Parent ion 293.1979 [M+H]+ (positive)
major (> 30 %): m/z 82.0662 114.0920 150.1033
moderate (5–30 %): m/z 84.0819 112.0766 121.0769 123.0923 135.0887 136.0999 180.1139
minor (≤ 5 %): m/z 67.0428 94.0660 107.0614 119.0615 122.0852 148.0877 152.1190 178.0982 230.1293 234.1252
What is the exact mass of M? 292.1899. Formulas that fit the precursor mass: C15H24N4O2 (+2.4 ppm), C14H29ClN2O2 (-3.9 ppm), C10H25ClN8 (+5.3 ppm); 10 CHNOPSFCl formulas within 10 ppm. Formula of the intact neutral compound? C15H24N4O2. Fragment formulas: 180.1139 C9H14N3O+, 150.1033 C8H12N3+, 136.0999 C8H12N2+, 123.0923 C7H11N2+, 114.0920 C6H12NO+, 112.0766 C6H10NO+, 84.0819 C5H10N+, 82.0662 C5H8N+. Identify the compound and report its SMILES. c1(N(C)C)cc(CNC(=O)C2CC(OC)CN2C)ccn1. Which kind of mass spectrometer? Bruker timsTOF Pro 2. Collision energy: 40 eV. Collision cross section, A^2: 171.7.
